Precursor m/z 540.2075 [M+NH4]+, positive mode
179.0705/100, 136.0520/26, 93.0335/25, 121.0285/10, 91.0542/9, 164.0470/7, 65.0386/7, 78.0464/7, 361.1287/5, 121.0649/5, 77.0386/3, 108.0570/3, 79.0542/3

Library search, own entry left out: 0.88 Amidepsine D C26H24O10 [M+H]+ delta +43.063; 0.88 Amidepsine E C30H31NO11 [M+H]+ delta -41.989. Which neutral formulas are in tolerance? C25H30O12 (-0.1 ppm), C19H32F2O14 (-4.5 ppm), C18H34F3N4O4PS2 (+4.9 ppm); 247 CHNOPSFCl formulas within 5 ppm. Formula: C25H30O12. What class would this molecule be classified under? Phenylpropanoids and polyketides > Tannins. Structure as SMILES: COC(=O)c1c(C)cc(OC(=O)c2c(C)cc(OC)cc2OC)cc1OC1OC(CO)C(O)C(O)C1O. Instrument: Orbitrap ID-X, MSn scans merged into one pseudo-MS2. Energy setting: NCE 15/20/40/60 merged.
